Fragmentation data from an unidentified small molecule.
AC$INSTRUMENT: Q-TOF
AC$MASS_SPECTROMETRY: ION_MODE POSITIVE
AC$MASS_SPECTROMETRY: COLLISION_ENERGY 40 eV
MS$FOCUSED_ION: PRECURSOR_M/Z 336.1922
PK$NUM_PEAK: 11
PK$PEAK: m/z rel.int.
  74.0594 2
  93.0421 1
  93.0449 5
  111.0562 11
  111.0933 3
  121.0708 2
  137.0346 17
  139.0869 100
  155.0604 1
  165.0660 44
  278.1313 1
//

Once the [M+H]+ adduct is accounted for, M = 336.1922 - 1.0073 = 335.1849 Da.
Accurate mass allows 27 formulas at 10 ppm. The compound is C17H25N3O4 (+1.2 ppm, 7 rings plus double bonds).
Top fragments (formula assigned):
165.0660 C8H9N2O2+, loss of C9H17NO2
139.0869 C7H11N2O+, loss of C10H15NO3
137.0346 C6H5N2O2+, loss of C11H21NO2
111.0933 C6H11N2+, loss of C11H15NO4
111.0562 C5H7N2O+, loss of C12H19NO3
93.0449 C5H5N2+, loss of C12H21NO4
Match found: C17H25N3O4 / CCn1cccc(NC(=O)NC2CCOC3(CCOCC3)C2)c1=O
